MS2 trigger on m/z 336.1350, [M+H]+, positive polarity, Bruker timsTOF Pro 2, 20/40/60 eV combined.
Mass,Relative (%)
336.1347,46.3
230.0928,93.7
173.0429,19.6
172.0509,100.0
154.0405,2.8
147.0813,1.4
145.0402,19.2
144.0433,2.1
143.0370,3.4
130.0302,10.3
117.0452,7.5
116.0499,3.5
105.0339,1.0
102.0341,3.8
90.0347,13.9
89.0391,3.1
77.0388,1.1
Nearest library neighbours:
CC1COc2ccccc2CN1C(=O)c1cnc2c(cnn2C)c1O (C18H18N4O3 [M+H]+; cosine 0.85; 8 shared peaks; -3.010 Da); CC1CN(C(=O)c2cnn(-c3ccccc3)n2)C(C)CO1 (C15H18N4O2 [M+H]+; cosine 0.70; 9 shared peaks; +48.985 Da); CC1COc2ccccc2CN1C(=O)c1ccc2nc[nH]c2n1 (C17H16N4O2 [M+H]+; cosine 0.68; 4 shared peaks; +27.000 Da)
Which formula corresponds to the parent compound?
C19H17N3O3
Q: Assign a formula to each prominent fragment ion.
230.0928 C12H12N3O2+, 172.0509 C9H6N3O+, 145.0402 C8H5N2O+, 130.0302 C8H4NO+, 90.0347 C6H4N+
Annotated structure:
c1ccc2c(c1)CN(C(=O)c1n[nH]c(=O)c3ccccc13)C(C)CO2
Can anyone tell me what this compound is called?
4-(3-methyl-2,3,4,5-tetrahydro-1,4-benzoxazepine-4-carbonyl)-1,2-dihydrophthalazin-1-one
